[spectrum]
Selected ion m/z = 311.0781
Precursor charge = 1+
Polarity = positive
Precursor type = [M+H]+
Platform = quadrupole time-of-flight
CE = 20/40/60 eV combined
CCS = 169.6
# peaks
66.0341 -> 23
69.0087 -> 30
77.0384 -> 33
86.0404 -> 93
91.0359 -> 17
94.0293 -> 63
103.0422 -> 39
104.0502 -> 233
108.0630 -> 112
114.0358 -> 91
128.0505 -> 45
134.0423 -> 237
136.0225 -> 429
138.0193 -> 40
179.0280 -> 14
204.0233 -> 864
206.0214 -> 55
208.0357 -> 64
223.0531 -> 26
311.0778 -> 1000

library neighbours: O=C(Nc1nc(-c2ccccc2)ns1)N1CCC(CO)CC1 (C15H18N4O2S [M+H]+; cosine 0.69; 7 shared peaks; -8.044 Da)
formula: C13H12F2N4OS
fragments: 204.0233 C9H6N3OS+, 134.0423 C5H6F2NO+, 114.0358 C5H5FNO+, 108.0630 C4H8F2N+, 94.0293 C5H4NO+, 86.0404 C4H5FN+, 77.0384 C6H5+
name: 3,3-difluoro-N-(3-phenyl-1,2,4-thiadiazol-5-yl)pyrrolidine-1-carboxamide
smiles: O=C(Nc1nc(-c2ccccc2)ns1)N1CCC(F)(F)C1
